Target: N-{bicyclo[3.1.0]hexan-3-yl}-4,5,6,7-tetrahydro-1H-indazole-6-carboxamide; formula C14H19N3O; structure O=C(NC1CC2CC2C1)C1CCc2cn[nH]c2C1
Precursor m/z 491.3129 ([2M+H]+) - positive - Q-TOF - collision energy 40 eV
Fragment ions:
S (>30%): 246.161. M (5-30%): 166.098,121.076,149.071,81.070. W (<5%): 98.098.
CCS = 228.3
